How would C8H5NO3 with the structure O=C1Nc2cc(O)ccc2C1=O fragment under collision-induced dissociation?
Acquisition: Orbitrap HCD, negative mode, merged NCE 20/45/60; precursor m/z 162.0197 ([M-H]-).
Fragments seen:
<pre>
162.019[100]
134.024[21]
90.034[16]
65.998[51]
64.019[3]
50.003[3]
</pre>
